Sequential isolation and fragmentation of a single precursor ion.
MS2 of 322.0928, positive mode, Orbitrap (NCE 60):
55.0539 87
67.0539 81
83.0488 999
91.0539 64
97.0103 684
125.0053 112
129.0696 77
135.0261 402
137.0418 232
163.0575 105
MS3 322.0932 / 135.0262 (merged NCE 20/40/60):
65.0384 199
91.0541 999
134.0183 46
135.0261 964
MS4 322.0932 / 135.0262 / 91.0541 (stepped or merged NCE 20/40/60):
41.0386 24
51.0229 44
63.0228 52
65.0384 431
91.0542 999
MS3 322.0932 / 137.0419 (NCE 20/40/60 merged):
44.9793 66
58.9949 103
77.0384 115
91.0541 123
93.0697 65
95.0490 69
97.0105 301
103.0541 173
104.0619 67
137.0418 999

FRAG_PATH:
C16H20NO2S2+, minus C8H13NO2S gives C8H7S+, minus CS gives C7H7+
C16H20NO2S2+, minus C8H11NO2S gives C8H9S+
ADDUCT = [M+H]+
FORMULA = C16H19NO2S2
SMILES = Cc1csc(C(=O)NC(c2cccs2)C2CCOCC2)c1
